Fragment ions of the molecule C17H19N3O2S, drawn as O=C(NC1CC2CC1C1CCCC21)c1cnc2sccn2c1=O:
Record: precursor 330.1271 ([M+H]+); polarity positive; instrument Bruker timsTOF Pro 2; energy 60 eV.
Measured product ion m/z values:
mz: [83.990, 111.002, 178.992]
intensity: [7, 100, 31]
annotation: [null, null, "C7H3N2O2S+"]
